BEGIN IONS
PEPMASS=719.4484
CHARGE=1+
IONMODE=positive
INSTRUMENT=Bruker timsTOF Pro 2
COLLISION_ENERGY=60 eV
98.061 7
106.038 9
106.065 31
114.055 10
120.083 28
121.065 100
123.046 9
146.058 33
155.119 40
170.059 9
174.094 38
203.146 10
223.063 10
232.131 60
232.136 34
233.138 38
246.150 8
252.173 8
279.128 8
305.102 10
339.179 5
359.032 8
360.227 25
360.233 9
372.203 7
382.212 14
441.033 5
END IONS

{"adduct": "[2M+H]+", "neutral_mass": "359.2209", "formula": "C20H29N3O3", "fragments": "232.136 C14H18NO2+; 174.094 C11H12NO+; 155.119 C8H15N2O+", "smiles": "COc1ccc(C2(CNC(=O)NC3CC(=O)N(C)C3)CCCCC2)cc1"}
